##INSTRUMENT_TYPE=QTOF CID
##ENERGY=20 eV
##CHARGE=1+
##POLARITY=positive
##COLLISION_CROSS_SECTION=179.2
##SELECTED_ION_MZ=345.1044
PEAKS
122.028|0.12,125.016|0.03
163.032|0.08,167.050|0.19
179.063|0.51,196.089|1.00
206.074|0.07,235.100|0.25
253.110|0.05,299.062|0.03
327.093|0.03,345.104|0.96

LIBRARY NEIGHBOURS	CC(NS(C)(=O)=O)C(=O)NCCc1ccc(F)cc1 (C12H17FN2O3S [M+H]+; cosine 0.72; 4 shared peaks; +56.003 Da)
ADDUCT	[M+H]+
NEUTRAL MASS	344.0961
CANDIDATE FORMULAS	C12H19ClF6O2 (-1.9 ppm), C15H21ClN2O3S (+2.9 ppm), C13H12N8O4 (-3.0 ppm), C13H20F3O5P (-8.5 ppm), C15H18ClFN2O4 (+9.3 ppm); 94 CHNOPSFCl formulas within 10 ppm
FORMULA	C15H21ClN2O3S
FRAGMENTS	235.100 C13H16ClN2+; 196.089 C11H15ClN+; 167.050 C12H7O+
SMILES	CCS(=O)(=O)NCC(=O)N1CCCCC1c1cccc(Cl)c1
